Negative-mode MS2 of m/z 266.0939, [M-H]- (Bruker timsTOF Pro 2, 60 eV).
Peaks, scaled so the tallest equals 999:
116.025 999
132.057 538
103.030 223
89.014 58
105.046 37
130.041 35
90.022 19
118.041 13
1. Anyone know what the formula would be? C15H13N3O2
2. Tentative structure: n1cc(C#N)ccc1N(C)Cc1ccc(C(=O)O)cc1
3. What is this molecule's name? 4-{[(5-cyanopyridin-2-yl)(methyl)amino]methyl}benzoic acid
